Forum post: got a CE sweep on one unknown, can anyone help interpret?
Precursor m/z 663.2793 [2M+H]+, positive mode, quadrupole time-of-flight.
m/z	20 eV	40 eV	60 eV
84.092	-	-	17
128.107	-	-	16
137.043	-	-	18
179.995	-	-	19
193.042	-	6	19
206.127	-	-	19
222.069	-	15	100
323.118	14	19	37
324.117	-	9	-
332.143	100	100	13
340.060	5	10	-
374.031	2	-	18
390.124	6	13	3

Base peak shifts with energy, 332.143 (C17H22N3O2S+) first, then 222.069 (C10H12N3OS+) at the top of the ramp.
Fragments: 332.143 C17H22N3O2S+; 222.069 C10H12N3OS+; 206.127 C11H16N3O+; 193.042 C9H9N2OS+; 128.107 C7H14NO+; 84.092 C6H12+
Formula: C17H21N3O2S
Smiles: Cc1cscc1-c1noc(C2CN(C(=O)C3CCCCC3)C2)n1
